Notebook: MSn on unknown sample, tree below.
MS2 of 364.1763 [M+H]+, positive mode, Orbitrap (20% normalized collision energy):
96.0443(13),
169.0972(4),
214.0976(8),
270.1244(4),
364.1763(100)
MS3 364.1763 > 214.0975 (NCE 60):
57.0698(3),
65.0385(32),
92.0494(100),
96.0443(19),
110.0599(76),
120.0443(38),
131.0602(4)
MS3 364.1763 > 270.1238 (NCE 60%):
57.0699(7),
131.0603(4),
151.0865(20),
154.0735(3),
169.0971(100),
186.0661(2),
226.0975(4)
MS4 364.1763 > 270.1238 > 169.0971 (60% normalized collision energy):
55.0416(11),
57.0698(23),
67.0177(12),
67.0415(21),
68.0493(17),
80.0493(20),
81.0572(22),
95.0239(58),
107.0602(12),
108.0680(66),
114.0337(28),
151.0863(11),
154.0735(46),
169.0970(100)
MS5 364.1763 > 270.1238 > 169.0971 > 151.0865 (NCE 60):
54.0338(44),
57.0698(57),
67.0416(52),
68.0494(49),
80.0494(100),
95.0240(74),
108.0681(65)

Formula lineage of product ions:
C20H22N5O2+ -(C8H10N2O)-> C12H12N3O+
C20H22N5O2+ -(C5H6N2)-> C15H16N3O2+
So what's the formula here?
C20H21N5O2
Candidate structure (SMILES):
CC(C)(C)c1cc(C(=O)Nc2cccc(C(=O)Nc3ccncc3)c2)n[nH]1
